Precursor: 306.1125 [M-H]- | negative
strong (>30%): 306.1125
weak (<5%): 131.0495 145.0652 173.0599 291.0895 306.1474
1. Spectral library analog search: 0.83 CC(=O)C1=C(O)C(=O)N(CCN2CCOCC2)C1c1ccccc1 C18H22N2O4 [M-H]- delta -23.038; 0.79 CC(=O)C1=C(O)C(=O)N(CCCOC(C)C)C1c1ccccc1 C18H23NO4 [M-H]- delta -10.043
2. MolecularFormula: C19H17NO3
3. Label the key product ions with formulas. 145.0652 C10H9O-
4. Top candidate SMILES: CC(=O)C1=C(O)C(=O)N(Cc2ccccc2)C1c1ccccc1
5. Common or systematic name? 4-acetyl-1-benzyl-3-hydroxy-5-phenyl-1,5-dihydro-2H-pyrrol-2-one
6. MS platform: Orbitrap ID-X
7. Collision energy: NCE 20
